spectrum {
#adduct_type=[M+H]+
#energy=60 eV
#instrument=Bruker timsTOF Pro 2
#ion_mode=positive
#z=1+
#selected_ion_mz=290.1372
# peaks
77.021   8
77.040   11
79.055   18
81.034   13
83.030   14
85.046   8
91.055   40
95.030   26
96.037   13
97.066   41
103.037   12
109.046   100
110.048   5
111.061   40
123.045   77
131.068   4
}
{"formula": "C14H18F3NO2", "groups": "amide, furan, trifluoromethyl", "smiles": "Cc1cc(C(=O)NC2CCCC(C(F)(F)F)C2)c(C)o1", "name": "2,5-dimethyl-N-[3-(trifluoromethyl)cyclohexyl]furan-3-carboxamide"}
